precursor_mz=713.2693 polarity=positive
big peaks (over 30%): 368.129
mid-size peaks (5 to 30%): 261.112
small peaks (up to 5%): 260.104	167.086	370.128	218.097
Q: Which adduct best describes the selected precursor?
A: [2M+Na]+
Q: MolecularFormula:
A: C19H23NO3S
Q: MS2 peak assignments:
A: 368.129 C19H23NNaO3S+; 260.104 C16H15NNaO+
Q: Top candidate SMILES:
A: CCCS(=O)(=O)CC(=O)N(C)Cc1ccccc1-c1ccccc1
Q: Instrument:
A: Bruker timsTOF Pro 2
Q: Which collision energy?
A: 60 eV
Q: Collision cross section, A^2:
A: 263.5
